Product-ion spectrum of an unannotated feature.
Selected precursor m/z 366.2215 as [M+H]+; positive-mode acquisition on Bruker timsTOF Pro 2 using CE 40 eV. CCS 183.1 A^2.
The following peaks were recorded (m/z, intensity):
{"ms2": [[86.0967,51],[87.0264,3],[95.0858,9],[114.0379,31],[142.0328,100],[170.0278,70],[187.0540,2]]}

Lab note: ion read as [M+H]+, so M = 366.2215 - 1.0073 = 365.2142 Da.
Formula: C19H31N3O2S, +1.4 ppm, RDBE 6 (one of 34 candidates at 10 ppm).
Fragment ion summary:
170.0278 C7H8NO2S+, loss of C12H24N2
142.0328 C6H8NOS+, loss of C13H24N2O
114.0379 C5H8NS+, loss of C14H24N2O2
95.0858 C7H11+, loss of C12H21N3O2S
86.0967 C5H12N+, loss of C14H20N2O2S
Substructure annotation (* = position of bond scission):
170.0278 *C(=O)Cn1c(C)c(C)sc1=O
142.0328 *Cn1c(C)c(C)sc1=O
95.0858 *CC1(*)CCCCC1
86.0967 *N1CCCCC1
What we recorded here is 2-(4,5-dimethyl-2-oxo-2,3-dihydro-1,3-thiazol-3-yl)-N-{[1-(piperidin-1-yl)cyclohexyl]methyl}acetamide, with formula C19H31N3O2S and SMILES Cc1sc(=O)n(CC(=O)NCC2(N3CCCCC3)CCCCC2)c1C.
